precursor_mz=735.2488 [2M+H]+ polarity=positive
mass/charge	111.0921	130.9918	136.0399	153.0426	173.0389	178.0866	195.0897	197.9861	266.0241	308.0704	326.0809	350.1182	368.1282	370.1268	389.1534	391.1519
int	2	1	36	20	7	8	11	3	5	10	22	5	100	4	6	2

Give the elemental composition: C16H21N3O5S
Determine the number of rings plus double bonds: 8
Suggested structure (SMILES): CC(C)Oc1ccc(C(=O)O)cc1NS(=O)(=O)c1cnn(C(C)C)c1
Which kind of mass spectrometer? Bruker timsTOF Pro 2
Collision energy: stepped 20/40/60 eV
Collision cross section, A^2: 266.1
